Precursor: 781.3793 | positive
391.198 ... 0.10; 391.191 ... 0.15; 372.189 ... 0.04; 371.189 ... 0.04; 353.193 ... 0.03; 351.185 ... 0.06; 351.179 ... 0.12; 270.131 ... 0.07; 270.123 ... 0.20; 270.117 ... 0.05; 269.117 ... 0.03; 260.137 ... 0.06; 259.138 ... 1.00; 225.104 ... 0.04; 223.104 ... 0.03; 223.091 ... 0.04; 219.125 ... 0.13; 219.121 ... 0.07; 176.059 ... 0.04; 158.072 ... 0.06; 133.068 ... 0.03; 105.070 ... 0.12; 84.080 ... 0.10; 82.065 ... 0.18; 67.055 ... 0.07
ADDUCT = [2M+H]+
NEUTRAL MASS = 390.1867
FORMULA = C20H24F2N4O2
FRAGMENTS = 158.072 C9H8N3+, 105.070 C8H9+, 84.080 C5H10N+, 82.065 C5H8N+, 67.055 C5H7+
SMILES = O=C(Cn1ccc(C(F)F)n1)NC1CCN(C(=O)CCc2ccccc2)CC1
INSTRUMENT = Bruker timsTOF Pro 2
COLLISION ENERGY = 60 eV
CCS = 284.2
